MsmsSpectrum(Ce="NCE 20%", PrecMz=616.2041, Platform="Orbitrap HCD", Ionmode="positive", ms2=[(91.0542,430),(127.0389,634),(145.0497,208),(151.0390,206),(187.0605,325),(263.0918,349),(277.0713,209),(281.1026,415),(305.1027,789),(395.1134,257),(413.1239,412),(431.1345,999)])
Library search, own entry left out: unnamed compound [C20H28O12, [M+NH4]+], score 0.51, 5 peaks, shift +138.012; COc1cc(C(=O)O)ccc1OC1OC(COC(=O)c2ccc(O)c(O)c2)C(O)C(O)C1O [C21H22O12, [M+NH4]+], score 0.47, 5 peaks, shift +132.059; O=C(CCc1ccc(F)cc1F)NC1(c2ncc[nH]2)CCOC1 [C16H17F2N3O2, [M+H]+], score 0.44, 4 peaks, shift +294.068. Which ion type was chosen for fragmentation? [M+NH4]+. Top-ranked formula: C30H30O13. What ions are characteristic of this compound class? 91.0542 = benzyl/tropylium. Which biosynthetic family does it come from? Shikimates and Phenylpropanoids / Phenylethanoids (C6-C2). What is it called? Jacaglabroside b. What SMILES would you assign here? O=C1C=CC(O)(CC(=O)OCC2OC(OC(=O)CC3(O)C=CC(=O)C=C3)C(OC(=O)Cc3ccccc3)C(O)C2O)C=C1.
